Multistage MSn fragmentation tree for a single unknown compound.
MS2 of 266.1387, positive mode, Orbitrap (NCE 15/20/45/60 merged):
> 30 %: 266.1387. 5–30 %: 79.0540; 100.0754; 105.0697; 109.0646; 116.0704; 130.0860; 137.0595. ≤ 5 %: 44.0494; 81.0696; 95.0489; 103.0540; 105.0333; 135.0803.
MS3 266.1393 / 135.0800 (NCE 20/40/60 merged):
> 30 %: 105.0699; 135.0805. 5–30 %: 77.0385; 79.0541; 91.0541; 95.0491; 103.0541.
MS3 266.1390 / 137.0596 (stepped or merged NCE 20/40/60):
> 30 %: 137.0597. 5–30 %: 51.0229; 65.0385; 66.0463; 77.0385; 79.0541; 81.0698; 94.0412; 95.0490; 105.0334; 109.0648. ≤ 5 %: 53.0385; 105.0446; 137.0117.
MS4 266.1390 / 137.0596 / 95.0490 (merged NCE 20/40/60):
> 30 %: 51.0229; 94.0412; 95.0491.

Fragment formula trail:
C14H20NO4+, minus C5H9NO3 gives C9H11O+
C14H20NO4+, minus C6H11NO2 gives C8H9O2+, minus C2H2O gives C6H7O+
1. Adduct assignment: [M+H]+
2. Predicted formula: C14H19NO4
3. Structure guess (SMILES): c12ccc(OC)cc1CC(CN1CC(O)C(O)C1)O2
